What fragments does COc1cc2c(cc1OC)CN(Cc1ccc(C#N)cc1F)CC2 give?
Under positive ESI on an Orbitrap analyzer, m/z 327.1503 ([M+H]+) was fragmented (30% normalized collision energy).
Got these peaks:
165.091:999
179.107:922
163.066:822
327.150:738
176.083:330
193.110:307
164.083:286
134.040:275
177.091:101
151.075:79
178.086:46
192.102:36
212.085:35
298.124:21
150.068:20
